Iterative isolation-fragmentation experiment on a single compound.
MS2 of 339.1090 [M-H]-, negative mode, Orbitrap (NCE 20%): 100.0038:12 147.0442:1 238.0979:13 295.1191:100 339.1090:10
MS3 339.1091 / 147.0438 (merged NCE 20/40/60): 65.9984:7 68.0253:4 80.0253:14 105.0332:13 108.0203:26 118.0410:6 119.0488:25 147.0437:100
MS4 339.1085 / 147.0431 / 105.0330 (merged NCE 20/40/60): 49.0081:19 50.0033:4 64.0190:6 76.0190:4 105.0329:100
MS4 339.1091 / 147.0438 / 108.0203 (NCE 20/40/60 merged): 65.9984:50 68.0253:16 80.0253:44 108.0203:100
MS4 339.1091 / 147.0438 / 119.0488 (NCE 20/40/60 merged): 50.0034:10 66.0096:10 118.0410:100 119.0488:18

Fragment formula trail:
C17H15N4O4-, minus C10H10NO3 gives C7H5N3O-, minus C2H2O gives C5H3N3-
C17H15N4O4-, minus C10H10NO3 gives C7H5N3O-, minus C3H3 gives C4H2N3O-
C17H15N4O4-, minus C10H10NO3 gives C7H5N3O-, minus CO gives C6H5N3-
1. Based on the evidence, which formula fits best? C17H16N4O4
2. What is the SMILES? c1cccc(CCc2cc(=O)c(C(=O)NCC(=O)O)c3nc[nH]n23)c1
3. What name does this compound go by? Enarodustat
